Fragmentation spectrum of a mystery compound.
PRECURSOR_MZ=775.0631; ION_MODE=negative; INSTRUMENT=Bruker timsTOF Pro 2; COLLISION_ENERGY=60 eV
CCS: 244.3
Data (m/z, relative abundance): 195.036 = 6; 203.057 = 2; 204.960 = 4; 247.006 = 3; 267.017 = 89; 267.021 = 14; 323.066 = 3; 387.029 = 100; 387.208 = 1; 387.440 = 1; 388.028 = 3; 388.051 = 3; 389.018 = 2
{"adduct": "[2M-H]-", "formula": "C15H14F2N2O4S2", "smiles": "O=S(=O)(Nc1c(F)cccc1F)c1cccc(S(=O)(=O)NC2CC2)c1"}
